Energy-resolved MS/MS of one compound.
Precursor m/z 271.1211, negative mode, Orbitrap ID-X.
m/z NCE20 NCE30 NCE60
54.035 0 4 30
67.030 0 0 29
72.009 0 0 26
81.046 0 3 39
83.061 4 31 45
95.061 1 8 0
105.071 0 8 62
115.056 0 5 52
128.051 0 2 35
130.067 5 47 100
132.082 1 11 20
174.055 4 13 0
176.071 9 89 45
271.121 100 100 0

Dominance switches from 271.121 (C14H15N4O2-) to 130.067 (C9H8N-) across the collision energy range.
adduct: [M-H]-
fragments: 176.071 C10H10NO2-; 174.055 C10H8NO2-; 132.082 C9H10N-; 130.067 C9H8N-; 128.051 C9H6N-; 115.056 C9H7-; 105.071 C8H9-; 81.046 C4H5N2-
formula: C14H16N4O2
name: 2-[(1-methyl-1H-1,2,3-triazol-4-yl)methyl]-1,2,3,4-tetrahydroisoquinoline-3-carboxylic acid
smiles: Cn1cc(CN2Cc3ccccc3CC2C(=O)O)nn1
